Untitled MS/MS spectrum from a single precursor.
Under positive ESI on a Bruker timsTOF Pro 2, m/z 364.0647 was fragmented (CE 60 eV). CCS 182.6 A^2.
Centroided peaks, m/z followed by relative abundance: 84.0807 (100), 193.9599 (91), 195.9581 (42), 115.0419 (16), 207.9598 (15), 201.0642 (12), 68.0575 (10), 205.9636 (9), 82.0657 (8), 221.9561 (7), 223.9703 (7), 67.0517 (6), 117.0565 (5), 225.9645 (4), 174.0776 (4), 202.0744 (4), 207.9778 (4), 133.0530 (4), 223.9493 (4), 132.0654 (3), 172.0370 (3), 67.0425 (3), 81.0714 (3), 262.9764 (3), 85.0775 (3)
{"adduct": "[M+H]+", "formula": "C16H18BrN3O2", "smiles": "N1CCC(N(C)C(=O)c2cc(=O)[nH]c3c(Br)cccc23)CC1"}
